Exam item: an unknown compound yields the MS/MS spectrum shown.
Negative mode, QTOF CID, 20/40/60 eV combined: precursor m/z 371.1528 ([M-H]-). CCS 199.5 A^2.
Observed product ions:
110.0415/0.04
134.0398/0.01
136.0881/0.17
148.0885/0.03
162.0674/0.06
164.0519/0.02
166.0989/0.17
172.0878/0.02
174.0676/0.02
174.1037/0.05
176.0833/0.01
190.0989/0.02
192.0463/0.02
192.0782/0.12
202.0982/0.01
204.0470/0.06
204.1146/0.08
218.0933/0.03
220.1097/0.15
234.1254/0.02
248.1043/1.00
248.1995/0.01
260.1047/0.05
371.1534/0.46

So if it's [M-H]-, the molecule itself is 371.1528 + 1.0073 = 372.1601 Da.
Elemental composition C19H21FN4O3 (+0.8 ppm, RDBE 11), picked from 82 formulas within 10 ppm.
The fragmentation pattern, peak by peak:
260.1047 C13H14N3O3-, loss of C6H6FN
248.1043 C12H14N3O3-, loss of C7H6FN
220.1097 C11H14N3O2-, loss of C8H6FNO
204.1146 C11H14N3O-, loss of C8H6FNO2
204.0470 C11H7FNO2-, loss of C8H13N3O
192.0782 C9H10N3O2-, loss of C10H10FNO
166.0989 C8H12N3O-, loss of C11H8FNO2
162.0674 C8H8N3O-, loss of C11H12FNO2
136.0881 C7H10N3-, loss of C12H10FNO3
Matched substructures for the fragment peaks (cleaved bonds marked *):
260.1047 *CC(CC(*)=O)C(=O)Nc1cc(C2CCOCC2)[nH]n1
248.1043 *C(=O)CC(*)C(=O)Nc1cc(C2CCOCC2)[nH]n1
204.0470 *C(=O)C1CC(=O)N(c2ccc(F)cc2)C1
192.0782 *C(=O)Nc1cc(C2CCOCC2)[nH]n1
Hence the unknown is O=C(Nc1cc(C2CCOCC2)[nH]n1)C1CC(=O)N(c2ccc(F)cc2)C1, corresponding to C19H21FN4O3.
